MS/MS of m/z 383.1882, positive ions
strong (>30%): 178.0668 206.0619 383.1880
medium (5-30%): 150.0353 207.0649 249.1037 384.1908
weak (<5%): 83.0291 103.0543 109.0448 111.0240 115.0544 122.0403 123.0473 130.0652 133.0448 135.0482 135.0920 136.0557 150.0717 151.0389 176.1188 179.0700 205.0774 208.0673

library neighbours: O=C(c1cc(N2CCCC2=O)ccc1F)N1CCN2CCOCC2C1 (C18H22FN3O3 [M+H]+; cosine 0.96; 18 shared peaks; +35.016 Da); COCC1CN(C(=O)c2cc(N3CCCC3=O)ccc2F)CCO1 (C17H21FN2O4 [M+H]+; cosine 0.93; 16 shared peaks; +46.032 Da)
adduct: [M+H]+
formula: C21H23FN4O2
fragments: 206.0619 C11H9FNO2+, 178.0668 C10H9FNO+, 150.0353 C8H5FNO+
groups: amide, lactam, benzene ring, pyridine, piperazine, aryl fluoride
smiles: N1(C(=O)c2cc(N3CCCC3=O)ccc2F)CCN(c2cc(C)ccn2)CC1
instrument: Bruker timsTOF Pro 2
collision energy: 20/40/60 eV combined
ccs: 186.4
